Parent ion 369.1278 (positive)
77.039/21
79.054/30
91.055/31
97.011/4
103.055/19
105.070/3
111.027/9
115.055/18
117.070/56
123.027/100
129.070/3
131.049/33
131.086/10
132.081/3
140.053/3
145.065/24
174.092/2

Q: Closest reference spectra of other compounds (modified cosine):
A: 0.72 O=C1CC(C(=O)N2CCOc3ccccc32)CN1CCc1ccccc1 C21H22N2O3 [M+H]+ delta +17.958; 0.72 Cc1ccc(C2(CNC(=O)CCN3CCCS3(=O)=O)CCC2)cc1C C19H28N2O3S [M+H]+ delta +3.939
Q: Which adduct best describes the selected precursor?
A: [M+H]+
Q: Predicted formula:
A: C20H20N2O3S
Q: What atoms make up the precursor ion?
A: C20H21N2O3S+
Q: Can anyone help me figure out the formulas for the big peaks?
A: 131.049 C9H7O+; 123.027 C7H7S+; 117.070 C9H9+
Q: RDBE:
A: 12
Q: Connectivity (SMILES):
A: CC1(c2ccccc2)CC(=O)N(CC(=O)N2CCc3sccc3C2)C1=O
Q: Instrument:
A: Bruker timsTOF Pro 2
Q: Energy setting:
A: 60 eV
Q: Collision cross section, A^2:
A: 183.7
